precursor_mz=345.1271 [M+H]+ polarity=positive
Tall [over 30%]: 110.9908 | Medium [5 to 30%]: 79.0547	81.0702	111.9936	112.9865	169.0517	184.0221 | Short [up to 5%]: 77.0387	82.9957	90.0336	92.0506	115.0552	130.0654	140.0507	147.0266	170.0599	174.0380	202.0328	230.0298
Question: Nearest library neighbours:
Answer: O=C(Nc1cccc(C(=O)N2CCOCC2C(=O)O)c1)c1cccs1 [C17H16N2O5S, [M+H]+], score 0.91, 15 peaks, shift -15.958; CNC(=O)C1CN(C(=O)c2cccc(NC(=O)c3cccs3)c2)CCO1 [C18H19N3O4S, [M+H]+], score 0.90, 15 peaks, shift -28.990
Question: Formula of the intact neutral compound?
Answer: C18H20N2O3S
Question: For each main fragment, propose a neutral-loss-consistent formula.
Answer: 184.0221 C11H6NS+, 169.0517 C11H7NO+, 110.9908 C5H3OS+, 81.0702 C6H9+, 79.0547 C6H7+
Question: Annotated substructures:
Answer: amide; alcohol; benzene ring; thiophene
Question: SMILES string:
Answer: c1cc(NC(=O)c2cccs2)cc(C(=O)NC2CCC(O)CC2)c1
Question: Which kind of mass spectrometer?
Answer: Bruker timsTOF Pro 2
Question: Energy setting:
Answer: 60 eV
Question: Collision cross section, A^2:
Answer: 190.9
